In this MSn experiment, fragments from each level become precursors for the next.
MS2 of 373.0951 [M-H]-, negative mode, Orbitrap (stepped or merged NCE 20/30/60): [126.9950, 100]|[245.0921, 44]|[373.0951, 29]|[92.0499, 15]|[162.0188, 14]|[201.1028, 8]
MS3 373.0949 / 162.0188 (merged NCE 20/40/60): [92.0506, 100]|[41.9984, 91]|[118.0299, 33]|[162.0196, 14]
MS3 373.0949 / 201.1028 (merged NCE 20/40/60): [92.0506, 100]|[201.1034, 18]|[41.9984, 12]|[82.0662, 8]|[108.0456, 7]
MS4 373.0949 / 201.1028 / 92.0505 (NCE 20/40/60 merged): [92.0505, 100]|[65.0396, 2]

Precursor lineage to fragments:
C19H18ClN2O4-, minus C11H14ClNO gives C8H4NO3-
C19H18ClN2O4-, minus C7H5ClO3 gives C12H13N2O-, minus C6H7NO gives C6H6N-
Question: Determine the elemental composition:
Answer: C19H19ClN2O4
Question: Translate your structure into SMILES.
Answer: O=C(O)c1cccc(NC(=O)N2CCC(Oc3ccccc3Cl)CC2)c1
